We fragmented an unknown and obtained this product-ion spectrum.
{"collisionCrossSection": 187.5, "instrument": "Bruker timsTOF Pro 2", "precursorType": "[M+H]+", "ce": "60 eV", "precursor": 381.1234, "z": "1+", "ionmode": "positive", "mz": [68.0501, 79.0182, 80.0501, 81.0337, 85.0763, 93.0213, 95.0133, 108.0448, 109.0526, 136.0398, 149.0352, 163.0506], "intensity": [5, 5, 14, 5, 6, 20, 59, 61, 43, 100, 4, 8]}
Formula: C16H20N4O5S
Smiles: COc1ccc(C(=O)N2CCN(S(=O)(=O)c3c(C)noc3C)CC2)cn1
